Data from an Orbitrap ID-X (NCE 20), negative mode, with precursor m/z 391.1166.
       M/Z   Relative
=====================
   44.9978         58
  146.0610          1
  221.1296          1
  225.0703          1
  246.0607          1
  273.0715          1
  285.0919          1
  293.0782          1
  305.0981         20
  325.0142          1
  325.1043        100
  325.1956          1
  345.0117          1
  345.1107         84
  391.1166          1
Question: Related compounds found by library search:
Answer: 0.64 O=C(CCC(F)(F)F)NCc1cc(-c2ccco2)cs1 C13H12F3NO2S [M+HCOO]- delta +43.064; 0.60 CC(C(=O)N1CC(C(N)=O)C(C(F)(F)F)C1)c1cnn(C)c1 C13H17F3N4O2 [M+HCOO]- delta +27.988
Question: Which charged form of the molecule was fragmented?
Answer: [M+HCOO]-
Question: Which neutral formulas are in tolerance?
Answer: C14H25ClF2O3S (+0.9 ppm), C9H23ClN6O4S (-1.7 ppm), C11H24Cl2N4O4 (+2.7 ppm), C12H21F3N2O4S (+2.8 ppm), C8H20F2N8OS2 (+4.2 ppm); 46 CHNOPSFCl formulas within 5 ppm
Question: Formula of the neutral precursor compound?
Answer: C12H21F3N2O4S
Question: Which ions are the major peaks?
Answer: 345.1107 C12H20F3N2O4S-, 325.1043 C12H19F2N2O4S-, 305.0981 C12H18FN2O4S-
Question: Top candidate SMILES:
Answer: O=C(CCC(F)(F)F)NCC1(OC)CCN(S(C)(=O)=O)CC1
